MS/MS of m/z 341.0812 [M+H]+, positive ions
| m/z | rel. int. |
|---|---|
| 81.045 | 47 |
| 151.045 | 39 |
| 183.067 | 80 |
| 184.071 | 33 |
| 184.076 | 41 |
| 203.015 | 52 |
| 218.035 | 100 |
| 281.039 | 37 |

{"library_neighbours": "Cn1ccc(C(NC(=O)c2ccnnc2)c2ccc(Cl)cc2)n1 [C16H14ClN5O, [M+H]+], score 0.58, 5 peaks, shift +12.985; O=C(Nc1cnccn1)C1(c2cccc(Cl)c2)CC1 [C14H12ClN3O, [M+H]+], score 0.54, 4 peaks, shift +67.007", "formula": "C17H13ClN4O2", "fragments": "184.076 C12H10NO+; 183.067 C10H7N4+; 81.045 C4H5N2+", "rdbe": "13", "groups": "amide; methoxy; benzene ring; pyridine; aryl chloride", "smiles": "COc1ccc(-c2ccc(NC(=O)c3ccnnc3)nc2)cc1Cl", "name": "N-[5-(3-chloro-4-methoxyphenyl)pyridin-2-yl]pyridazine-4-carboxamide", "instrument": "Bruker timsTOF Pro 2", "collision_energy": "40 eV", "ccs": "189.1"}
